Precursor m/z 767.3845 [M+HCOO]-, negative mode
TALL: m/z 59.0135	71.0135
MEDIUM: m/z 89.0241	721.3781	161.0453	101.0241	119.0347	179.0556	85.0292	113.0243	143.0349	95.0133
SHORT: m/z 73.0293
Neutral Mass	722.3877
Formula	C38H58O13
Fragments	721.3781 C38H57O13-; 179.0556 C6H11O6-; 161.0453 C6H9O5-; 119.0347 C4H7O4-; 101.0241 C4H5O3-; 89.0241 C3H5O3-; 71.0135 C3H3O2-; 59.0135 C2H3O2-
Neutral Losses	CH2O2 (formic acid from the adduct) to 721.3781
Class	Lipids and lipid-like molecules > Prenol lipids > Triterpenoids
Smiles	CC(=O)OC1C(O)CC2(C)C(CCC3(C)C2CC=C2C4C5(CCC(COC6OC(CO)C(O)C(O)C6O)(OC5=O)C4(C)O)C(O)CC23C)C1(C)C
Instrument	Orbitrap ID-X
Collision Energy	NCE 15/20/60 merged
